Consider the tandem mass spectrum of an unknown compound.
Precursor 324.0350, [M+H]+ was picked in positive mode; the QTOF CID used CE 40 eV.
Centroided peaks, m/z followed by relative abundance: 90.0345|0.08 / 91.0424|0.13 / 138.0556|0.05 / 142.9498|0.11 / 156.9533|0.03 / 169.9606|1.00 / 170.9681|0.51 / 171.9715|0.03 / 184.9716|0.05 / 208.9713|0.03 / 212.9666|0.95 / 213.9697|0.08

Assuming [M+H]+, what neutral mass results? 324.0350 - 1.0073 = 323.0277 Da.
The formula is C13H14BrN3O2 (+2.4 ppm, RDBE 8).
Proposed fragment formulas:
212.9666 C7H6BrN2O+, loss of C6H9NO
184.9716 C6H6BrN2+, loss of C7H9NO2
170.9681 C6H6BrN+, loss of C7H9N2O2
169.9606 C6H5BrN+, loss of C7H10N2O2
156.9533 C5H4BrN+, loss of C8H11N2O2
138.0556 C7H8NO2+, loss of C6H7BrN2
91.0424 C6H5N+, loss of C7H10BrN2O2
90.0345 C6H4N+, loss of C7H11BrN2O2
Structural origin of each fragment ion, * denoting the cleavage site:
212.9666 *C(=O)NCc1cncc(Br)c1
184.9716 *NCc1cncc(Br)c1
170.9681 *Cc1cncc(Br)c1
169.9606 *Cc1cncc(Br)c1
These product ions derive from CCCc1cc(C(=O)NCc2cncc(Br)c2)no1, molecular formula C13H14BrN3O2.
